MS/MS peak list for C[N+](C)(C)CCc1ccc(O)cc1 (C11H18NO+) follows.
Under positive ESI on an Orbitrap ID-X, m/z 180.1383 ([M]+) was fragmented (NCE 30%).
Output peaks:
strong (>30%): 121.0645 [C8H9O+]
medium (5-30%): 60.0805 [C3H10N+] 93.0695 [C7H9+] 180.1384 [C11H18NO+]
